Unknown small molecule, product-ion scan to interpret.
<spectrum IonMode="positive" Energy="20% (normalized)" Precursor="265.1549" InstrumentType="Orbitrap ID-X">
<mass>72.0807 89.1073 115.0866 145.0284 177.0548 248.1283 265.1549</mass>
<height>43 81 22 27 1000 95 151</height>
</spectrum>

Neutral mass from [M+H]+: 265.1549 - 1.0073 = 264.1476 Da.
Got 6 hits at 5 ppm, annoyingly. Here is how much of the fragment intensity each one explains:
C14H20N2O3 +0.9 ppm, 98%
C12H22F2N2S +1.7 ppm, 96%
C7H20N8OS -1.7 ppm, 12%
Tie-break: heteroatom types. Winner C14H20N2O3 (+0.9 ppm, RDBE 6); runner-up C12H22F2N2S needs more element kinds.
How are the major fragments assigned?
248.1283 C14H18NO3+, loss of ammonia (H3N)
177.0548 C10H9O3+, loss of C4H12N2; feruloyl acylium
89.1073 C4H13N2+, loss of a feruloyl unit (C10H8O3)
72.0807 C4H10N+, loss of C10H11NO3
Chemical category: Phenylpropanoids and polyketides > Cinnamic acids and derivatives
Hit: Feruloylputrescine, C14H20N2O3, COc1cc(C=CC(=O)NCCCCN)ccc1O
